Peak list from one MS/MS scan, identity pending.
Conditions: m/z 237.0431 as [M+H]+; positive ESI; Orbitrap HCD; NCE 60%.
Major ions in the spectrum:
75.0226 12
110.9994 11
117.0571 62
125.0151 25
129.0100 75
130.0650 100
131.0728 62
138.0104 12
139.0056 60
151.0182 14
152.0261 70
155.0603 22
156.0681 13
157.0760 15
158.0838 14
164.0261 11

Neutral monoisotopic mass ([M+H]+): 237.0431 - 1.0073 = 236.0358 Da
9 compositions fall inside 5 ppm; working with C11H9ClN2O2 (+2.4 ppm; RDBE 8).
Fragment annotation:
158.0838 C10H10N2+, loss of CClO2
157.0760 C10H9N2+, loss of CHClO2
156.0681 C10H8N2+, loss of CH2ClO2
155.0603 C10H7N2+, loss of CH3ClO2
125.0151 C7H6Cl+, loss of C4H4N2O2; chlorobenzyl
110.9994 C6H4Cl+, loss of C5H6N2O2
75.0226 C6H3+, loss of C5H7ClN2O2
Annotation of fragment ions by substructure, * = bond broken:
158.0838 *c1cccc(-n2ncc(*)c2C)c1
157.0760 *c1cccc(-n2ncc(*)c2C)c1
156.0681 *c1cccc(-n2ncc(*)c2C)c1
155.0603 *c1cccc(-n2ncc(*)c2C)c1
Conclusion: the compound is Cc1c(C(=O)O)cnn1-c1cccc(Cl)c1, formula C11H9ClN2O2.
